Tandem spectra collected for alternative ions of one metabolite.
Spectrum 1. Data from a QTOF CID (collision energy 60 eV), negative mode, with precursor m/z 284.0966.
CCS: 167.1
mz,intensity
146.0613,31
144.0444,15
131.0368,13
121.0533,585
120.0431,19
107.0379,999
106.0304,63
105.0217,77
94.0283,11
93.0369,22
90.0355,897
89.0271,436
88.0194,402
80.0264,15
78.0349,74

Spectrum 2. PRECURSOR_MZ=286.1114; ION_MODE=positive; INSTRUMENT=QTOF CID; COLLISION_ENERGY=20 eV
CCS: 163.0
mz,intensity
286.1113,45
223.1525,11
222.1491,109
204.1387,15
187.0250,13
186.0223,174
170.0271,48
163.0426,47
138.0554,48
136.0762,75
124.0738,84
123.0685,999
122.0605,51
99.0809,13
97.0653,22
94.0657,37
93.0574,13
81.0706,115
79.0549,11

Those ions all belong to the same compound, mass 285.1039 from 284.0966 as [M-H]-; 285.1041 from 286.1114 as [M+H]+.
formula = C13H19NO4S
fragments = from the [M+H]+ precursor, 186.0223 C7H8NO3S+, 170.0271 C7H8NO2S+, 123.0685 C7H9NO+, 122.0605 C7H8NO+, 81.0706 C6H9+
smiles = O1CCCCC1CS(=O)(=O)Nc1cccc(OC)c1
